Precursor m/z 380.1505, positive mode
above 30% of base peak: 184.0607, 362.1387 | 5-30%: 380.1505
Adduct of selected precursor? [M+H]+
Candidate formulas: C11H24ClF2N5O5 (-0.5 ppm), C15H26F5NS2 (+1.4 ppm), C22H21NO5 (+3.3 ppm), C13H23F5N3O2P (-4.2 ppm); 46 CHNOPSFCl formulas within 5 ppm
Which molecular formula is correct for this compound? C22H21NO5
Annotated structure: c1ccc2c(c1)C1c3ccccc3C2C2C(=O)N(C(CO)(CO)CO)C(=O)C12
Which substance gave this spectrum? 13-[2-hydroxy-1,1-bis(hydroxymethyl)ethyl]-9,10-dihydro-9,10-[3,4]pyrrolidinoanthracene-12,14-dione
Which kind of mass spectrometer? Orbitrap ID-X
Collision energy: 15% (normalized)
